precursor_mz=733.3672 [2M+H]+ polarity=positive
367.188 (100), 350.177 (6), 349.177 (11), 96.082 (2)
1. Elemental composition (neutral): C19H22N6O2
2. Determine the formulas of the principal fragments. 367.188 C19H23N6O2+; 349.177 C19H21N6O+
3. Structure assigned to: rac-N-[(1R,2R)-2-hydroxy-4-[(1H-pyrazol-1-yl)methyl]cyclopentyl]-2-[4-(4H-1,2,4-triazol-4-yl)phenyl]acetamide
4. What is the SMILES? N(C(=O)Cc1ccc(-n2cnnc2)cc1)C1CC(Cn2cccn2)CC1O
5. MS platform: Bruker timsTOF Pro 2
6. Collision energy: stepped 20/40/60 eV
7. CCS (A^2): 205.9
